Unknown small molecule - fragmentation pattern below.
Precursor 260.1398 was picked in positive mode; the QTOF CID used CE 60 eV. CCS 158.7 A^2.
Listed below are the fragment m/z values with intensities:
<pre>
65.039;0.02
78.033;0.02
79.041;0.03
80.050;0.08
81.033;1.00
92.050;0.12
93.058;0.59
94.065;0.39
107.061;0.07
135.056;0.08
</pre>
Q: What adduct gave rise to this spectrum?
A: [M+H]+
Q: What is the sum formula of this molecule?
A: C14H17N3O2
Q: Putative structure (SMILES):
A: c1ccc(CN(Cc2ccco2)C(=O)C(C)N)cn1
